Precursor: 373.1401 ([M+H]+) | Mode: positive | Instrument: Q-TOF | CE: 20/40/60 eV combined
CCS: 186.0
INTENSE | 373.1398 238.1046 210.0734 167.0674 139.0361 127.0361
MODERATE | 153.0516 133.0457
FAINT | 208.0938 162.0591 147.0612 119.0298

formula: C17H22F2N2O3S
smiles: O=C(NCCN1CCS(=O)(=O)CC1)C1(c2ccc(F)cc2F)CCC1
